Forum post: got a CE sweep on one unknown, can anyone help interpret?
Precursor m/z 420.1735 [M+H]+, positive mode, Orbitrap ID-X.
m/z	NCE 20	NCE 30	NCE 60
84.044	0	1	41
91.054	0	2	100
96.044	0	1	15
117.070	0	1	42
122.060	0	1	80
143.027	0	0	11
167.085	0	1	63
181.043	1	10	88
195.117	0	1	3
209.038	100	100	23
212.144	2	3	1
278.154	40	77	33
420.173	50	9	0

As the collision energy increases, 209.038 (C9H9N2O2S+) gives way to 91.054 (C7H7+) as the dominant ion.
Question: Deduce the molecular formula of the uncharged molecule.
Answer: C24H25N3O2S
Question: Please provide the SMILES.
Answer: c1(=O)c(C)cnc2n1C(CC(=O)NCCC(c1ccccc1)c1ccccc1)CS2
